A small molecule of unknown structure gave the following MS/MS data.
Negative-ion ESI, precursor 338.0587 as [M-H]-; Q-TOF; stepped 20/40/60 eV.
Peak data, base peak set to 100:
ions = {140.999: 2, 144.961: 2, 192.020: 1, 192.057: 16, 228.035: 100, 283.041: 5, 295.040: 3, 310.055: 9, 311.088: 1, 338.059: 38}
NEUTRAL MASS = 339.0654
PRECURSOR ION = C14H14Cl2N5O-
FRAGMENTS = 228.035 C11H12Cl2N-
FORMULA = C14H15Cl2N5O
RDBE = 9
GROUPS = amide, benzene ring, piperidine, aryl chloride
SMILES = O=C(Cn1cnnn1)N1CCC(c2ccc(Cl)cc2Cl)CC1
